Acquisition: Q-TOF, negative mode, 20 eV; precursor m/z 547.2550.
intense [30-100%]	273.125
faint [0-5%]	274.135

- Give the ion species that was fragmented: [2M-H]-
- Based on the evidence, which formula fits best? C15H18N2O3
